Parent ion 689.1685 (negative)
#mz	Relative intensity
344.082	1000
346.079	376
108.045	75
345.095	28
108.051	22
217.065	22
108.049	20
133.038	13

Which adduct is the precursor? [2M-H]-. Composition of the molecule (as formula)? C17H16ClN3O3. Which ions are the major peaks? 344.082 C17H15ClN3O3-, 108.045 C6H6NO-. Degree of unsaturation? 11. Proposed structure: Cc1cc(=O)[nH]cc1C(=O)NC1CCN(c2ccccc2Cl)C1=O. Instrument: Bruker timsTOF Pro 2. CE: 20/40/60 eV combined. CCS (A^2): 256.3.
